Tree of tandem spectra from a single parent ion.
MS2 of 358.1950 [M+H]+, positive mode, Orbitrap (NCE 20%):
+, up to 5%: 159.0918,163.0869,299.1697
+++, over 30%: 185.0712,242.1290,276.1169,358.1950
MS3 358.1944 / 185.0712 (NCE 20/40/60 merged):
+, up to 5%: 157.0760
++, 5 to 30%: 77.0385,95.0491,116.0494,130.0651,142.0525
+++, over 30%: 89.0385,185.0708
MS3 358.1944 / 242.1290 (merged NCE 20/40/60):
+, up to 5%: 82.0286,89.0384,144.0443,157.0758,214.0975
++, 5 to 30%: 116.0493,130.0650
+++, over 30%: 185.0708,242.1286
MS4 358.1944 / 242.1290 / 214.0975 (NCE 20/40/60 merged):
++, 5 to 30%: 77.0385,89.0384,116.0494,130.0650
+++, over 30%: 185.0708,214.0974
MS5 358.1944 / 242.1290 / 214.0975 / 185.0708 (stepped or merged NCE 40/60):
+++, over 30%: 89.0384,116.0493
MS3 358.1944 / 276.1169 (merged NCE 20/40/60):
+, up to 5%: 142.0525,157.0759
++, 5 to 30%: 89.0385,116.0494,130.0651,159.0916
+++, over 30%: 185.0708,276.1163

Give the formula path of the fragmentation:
C20H28N3OS+, minus C9H19NS gives C11H9N2O+
C20H28N3OS+, minus C6H12S gives C14H16N3O+, minus C2H4 gives C12H12N3O+, minus CH3N gives C11H9N2O+
C20H28N3OS+, minus C6H10 gives C14H18N3OS+
formula	C20H27N3OS
smiles	Cc1cc(C(=O)NCCCSC2CCCCC2)n(-c2ccccc2)n1
name	N-[3-(CYCLOHEXYLSULFANYL)PROPYL]-3-METHYL-1-PHENYL-1H-PYRAZOLE-5-CARBOXAMIDE
